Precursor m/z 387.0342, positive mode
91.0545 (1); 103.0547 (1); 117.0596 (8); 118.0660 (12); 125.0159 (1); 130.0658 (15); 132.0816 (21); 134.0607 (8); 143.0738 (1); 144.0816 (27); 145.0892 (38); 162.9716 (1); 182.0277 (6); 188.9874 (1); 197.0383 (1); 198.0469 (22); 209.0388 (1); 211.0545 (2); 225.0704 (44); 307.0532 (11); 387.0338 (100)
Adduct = [M+H]+
Neutral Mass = 386.0259
Formula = C16H16Cl2N2O3S
Smiles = NS(=O)(=O)c1ccc2c(c1)CCN2CCOc1c(Cl)cccc1Cl
Instrument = Bruker timsTOF Pro 2
Collision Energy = 20/40/60 eV combined
Ccs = 188.9
